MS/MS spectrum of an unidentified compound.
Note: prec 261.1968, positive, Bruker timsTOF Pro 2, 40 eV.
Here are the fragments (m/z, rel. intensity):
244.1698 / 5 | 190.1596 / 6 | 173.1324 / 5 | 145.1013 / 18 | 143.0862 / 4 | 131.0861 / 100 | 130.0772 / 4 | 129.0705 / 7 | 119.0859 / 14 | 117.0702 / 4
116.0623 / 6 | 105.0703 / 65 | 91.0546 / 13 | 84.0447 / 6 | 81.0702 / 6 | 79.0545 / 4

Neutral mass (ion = [M+H]+): 261.1968 - 1.0073 = 260.1895 Da.
We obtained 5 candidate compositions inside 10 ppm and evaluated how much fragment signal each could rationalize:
C13H25FN2O2 -1.9 ppm, 7%
C16H24N2O +2.5 ppm, 100%
C14H29O2P -3.8 ppm, 2%
C15H29ClO -4.5 ppm, 0%
C9H21FN8 +8.5 ppm, 62%
C16H24N2O accounts for the largest share of fragment intensity and is selected (+2.5 ppm, RDBE 6).
Breaking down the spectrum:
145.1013 C11H13+, loss of C5H12N2O
131.0861 C10H11+, loss of C6H14N2O
129.0705 C10H9+, loss of C6H16N2O
119.0859 C9H11+, loss of C7H14N2O
105.0703 C8H9+, loss of C8H16N2O
91.0546 C7H7+, loss of C9H18N2O; benzyl/tropylium
84.0447 C4H6NO+, loss of C12H19N
Substructure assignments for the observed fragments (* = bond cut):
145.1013 *C(CC)C(*)c1ccc(C)cc1
131.0861 *CCC(*)c1ccc(C)cc1
129.0705 *CCC(*)c1ccc(C)cc1
119.0859 *CC(*)c1ccc(C)cc1
The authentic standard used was 3-amino-1-[2-ethyl-3-(4-methylphenyl)pyrrolidin-1-yl]propan-1-one, C16H24N2O, SMILES CCC1C(c2ccc(C)cc2)CCN1C(=O)CCN.
